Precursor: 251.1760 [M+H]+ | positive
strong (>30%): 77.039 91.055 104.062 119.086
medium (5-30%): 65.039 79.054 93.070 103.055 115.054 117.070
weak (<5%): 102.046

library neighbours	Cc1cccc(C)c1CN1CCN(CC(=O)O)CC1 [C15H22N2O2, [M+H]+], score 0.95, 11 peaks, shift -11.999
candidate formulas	C7H22N8S (-0.4 ppm), C11H23FN2O3 (-2.2 ppm), C14H22N2O2 (+2.4 ppm); 7 CHNOPSFCl formulas within 10 ppm
formula	C14H22N2O2
fragments	119.086 C9H11+; 104.062 C8H8+; 103.055 C8H7+; 91.055 C7H7+; 77.039 C6H5+
groups	amide, methoxy, tertiary amine, benzene ring
smiles	COCCN(CC(N)=O)Cc1cc(C)ccc1C
instrument	Bruker timsTOF Pro 2
collision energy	60 eV
ccs	156.9
